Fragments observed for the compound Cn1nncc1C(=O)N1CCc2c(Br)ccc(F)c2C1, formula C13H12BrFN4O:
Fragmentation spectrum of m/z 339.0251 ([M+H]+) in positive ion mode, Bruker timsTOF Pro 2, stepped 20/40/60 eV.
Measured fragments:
133.0453; 117
134.0532; 353
139.0622; 112
148.0568; 73
150.0480; 85
177.0588; 396
227.9824; 67
339.0256; 999
